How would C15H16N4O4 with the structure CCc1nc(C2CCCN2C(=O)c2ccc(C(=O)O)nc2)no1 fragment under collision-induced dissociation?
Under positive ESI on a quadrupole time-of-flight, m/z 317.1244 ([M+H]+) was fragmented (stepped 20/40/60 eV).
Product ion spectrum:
150.019: 100 "C7H4NO3+" / 317.125: 71 "C15H17N4O4+" / 219.077: 57 "C11H11N2O3+" / 299.115: 35 "C15H15N4O3+" / 202.062: 29 / 271.120: 26 "C14H15N4O2+" / 194.093: 24 "C9H12N3O2+" / 138.067: 22 "C6H8N3O+"
Ion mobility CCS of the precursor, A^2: 174.1
